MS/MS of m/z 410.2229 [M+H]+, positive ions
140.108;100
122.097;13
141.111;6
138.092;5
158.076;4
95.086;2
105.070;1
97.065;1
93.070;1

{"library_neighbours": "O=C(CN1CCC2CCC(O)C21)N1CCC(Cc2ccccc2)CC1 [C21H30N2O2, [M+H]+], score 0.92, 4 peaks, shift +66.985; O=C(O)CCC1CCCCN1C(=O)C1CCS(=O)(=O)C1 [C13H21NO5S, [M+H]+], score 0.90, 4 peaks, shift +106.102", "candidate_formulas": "C19H31N5O3S (+2.1 ppm), C24H28FN3O2 (-2.3 ppm), C17H33F5NO2P (-3.1 ppm), C17H28FN9S (-4.0 ppm), C10H30F2N9O4P (+7.3 ppm); 65 CHNOPSFCl formulas within 10 ppm", "formula": "C19H31N5O3S", "fragments": "158.076 C6H12N3S+, 140.108 C8H14NO+, 138.092 C8H12NO+, 122.097 C8H12N+", "smiles": "CC(=O)N1CCC(CCC(=O)N(C)CC(=O)Nc2nnc(CC(C)C)s2)CC1", "instrument": "Bruker timsTOF Pro 2", "collision_energy": "60 eV", "ccs": "194.7"}
